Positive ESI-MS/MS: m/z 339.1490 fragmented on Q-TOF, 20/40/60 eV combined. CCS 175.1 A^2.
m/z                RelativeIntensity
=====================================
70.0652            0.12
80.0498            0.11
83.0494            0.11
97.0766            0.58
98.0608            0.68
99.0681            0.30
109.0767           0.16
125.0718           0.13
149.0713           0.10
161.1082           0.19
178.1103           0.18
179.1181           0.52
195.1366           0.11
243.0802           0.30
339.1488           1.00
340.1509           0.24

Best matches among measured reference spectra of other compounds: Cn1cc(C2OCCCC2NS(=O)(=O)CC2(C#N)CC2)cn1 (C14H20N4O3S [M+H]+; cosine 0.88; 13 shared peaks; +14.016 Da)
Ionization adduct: [M+H]+
Which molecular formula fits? C15H22N4O3S
Assigned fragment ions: 179.1181 C10H15N2O+, 98.0608 C5H8NO+, 97.0766 C5H9N2+
Candidate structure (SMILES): S(=O)(=O)(CC1(C#N)CC1)NC1CCCOC1c1cnn(CC)c1
